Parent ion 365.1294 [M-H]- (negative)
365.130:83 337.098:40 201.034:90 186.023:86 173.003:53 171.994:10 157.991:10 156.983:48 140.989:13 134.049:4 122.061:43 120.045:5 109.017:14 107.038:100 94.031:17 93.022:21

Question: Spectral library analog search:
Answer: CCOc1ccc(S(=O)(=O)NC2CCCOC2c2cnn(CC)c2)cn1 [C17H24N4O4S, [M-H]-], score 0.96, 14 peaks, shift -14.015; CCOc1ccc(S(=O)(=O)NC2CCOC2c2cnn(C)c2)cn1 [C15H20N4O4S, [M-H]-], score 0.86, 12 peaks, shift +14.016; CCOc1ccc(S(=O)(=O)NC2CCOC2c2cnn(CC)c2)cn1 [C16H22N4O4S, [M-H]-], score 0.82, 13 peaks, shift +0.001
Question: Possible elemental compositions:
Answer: C16H22N4O4S (+1.4 ppm), C11H23ClN8O2S (+3.7 ppm), C22H23O3P (-4.9 ppm), C14H21F3N4O2S (+8.0 ppm), C13H23F5N2O2S (-9.2 ppm); 94 CHNOPSFCl formulas within 10 ppm
Question: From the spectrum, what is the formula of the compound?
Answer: C16H22N4O4S
Question: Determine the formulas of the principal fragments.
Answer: 337.098 C14H17N4O4S-, 201.034 C7H9N2O3S-, 186.023 C7H8NO3S-, 173.003 C5H5N2O3S-, 122.061 C7H8NO-
Question: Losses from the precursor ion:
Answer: C2H4 (ethylene) to 337.098
Question: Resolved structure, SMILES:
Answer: CCOc1ccc(S(=O)(=O)NC2CCCOC2c2cnn(C)c2)cn1
Question: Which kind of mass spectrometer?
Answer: Bruker timsTOF Pro 2
Question: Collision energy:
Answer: 40 eV
Question: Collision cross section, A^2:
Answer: 186.9
